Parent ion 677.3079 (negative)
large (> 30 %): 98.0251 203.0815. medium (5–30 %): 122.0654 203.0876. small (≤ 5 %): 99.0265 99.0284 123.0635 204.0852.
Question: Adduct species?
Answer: [2M-H]-
Question: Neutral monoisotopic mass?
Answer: 339.1583
Question: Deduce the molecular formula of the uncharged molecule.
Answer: C19H21N3O3
Question: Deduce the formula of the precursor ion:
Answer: C38H41N6O6-
Question: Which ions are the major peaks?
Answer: 203.0815 C11H11N2O2-, 98.0251 C4H4NO2-
Question: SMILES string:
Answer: Cc1cc(C)c(CNC(=O)C2CC(=O)N(c3ccccc3)C2)c(=O)[nH]1
Question: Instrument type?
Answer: Bruker timsTOF Pro 2
Question: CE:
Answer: 60 eV
Question: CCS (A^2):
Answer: 247.6
